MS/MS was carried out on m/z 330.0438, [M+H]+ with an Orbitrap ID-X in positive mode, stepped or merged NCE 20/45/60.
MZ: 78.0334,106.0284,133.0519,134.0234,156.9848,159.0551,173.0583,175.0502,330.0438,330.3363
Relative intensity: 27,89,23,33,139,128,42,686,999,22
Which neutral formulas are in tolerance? C16H9ClFN3O2 (-0.6 ppm), C9H8F5N5OS (-1.4 ppm), C8H11Cl2F2N7O (-1.5 ppm); 41 CHNOPSFCl formulas within 5 ppm. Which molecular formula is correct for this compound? C16H9ClFN3O2. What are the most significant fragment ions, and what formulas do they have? 173.0583 C9H7N3O+. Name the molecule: 5-[5-(2-chloro-6-fluorophenyl)-1,2,4-oxadiazol-3-yl]-2-methyl-1,3-benzoxazole. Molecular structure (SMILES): Cc1nc2cc(-c3noc(-c4c(F)cccc4Cl)n3)ccc2o1.
